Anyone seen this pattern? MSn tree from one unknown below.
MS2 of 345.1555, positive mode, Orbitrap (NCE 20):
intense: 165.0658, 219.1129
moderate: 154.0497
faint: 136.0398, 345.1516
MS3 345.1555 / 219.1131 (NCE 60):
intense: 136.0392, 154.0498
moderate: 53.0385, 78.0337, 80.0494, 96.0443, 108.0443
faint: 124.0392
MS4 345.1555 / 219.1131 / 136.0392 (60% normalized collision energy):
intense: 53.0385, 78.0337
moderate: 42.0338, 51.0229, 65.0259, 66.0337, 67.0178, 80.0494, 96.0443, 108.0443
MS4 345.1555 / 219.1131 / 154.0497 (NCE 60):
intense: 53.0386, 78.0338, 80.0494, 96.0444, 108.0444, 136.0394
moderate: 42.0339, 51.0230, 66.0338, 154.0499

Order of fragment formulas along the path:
C17H21N4O4+, minus C5H6N2O2 gives C12H15N2O2+, minus C5H9N gives C7H6NO2+
adduct	[M+H]+
formula	C17H20N4O4
smiles	O=C(c1cccn(C)c1=O)N1CCCC(Oc2nccnc2OC)C1
